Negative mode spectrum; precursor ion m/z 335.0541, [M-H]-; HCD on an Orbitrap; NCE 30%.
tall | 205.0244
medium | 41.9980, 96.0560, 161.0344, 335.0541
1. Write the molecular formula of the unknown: C14H13ClN4O4
2. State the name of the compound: N'-(1,3-benzodioxol-5-ylcarbonyl)-4-chloro-1,3-dimethyl-1H-pyrazole-5-carbohydrazide
3. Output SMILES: Cc1nn(C)c(C(=O)NNC(=O)c2ccc3c(c2)OCO3)c1Cl
